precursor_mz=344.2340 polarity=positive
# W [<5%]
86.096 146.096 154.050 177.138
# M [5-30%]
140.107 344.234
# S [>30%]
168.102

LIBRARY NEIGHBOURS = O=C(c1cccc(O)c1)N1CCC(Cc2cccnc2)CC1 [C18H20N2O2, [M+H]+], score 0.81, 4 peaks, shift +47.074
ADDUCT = [M+H]+
CANDIDATE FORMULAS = C17H30FN3O3 (-1.2 ppm), C20H29N3O2 (+2.2 ppm), C18H34NO3P (-2.6 ppm), C10H30FN9OS (-3.2 ppm), C17H33ClF3N (+4.0 ppm); 13 CHNOPSFCl formulas within 5 ppm
FORMULA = C20H29N3O2
FRAGMENTS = 168.102 C9H14NO2+, 146.096 C10H12N+, 140.107 C8H14NO+, 86.096 C5H12N+
GROUPS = amide, lactam, pyridine
SMILES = c1cc(C2CCCCCN2C(=O)CN2CCCCCCC2=O)ccn1
INSTRUMENT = Orbitrap ID-X
COLLISION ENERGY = NCE 20%
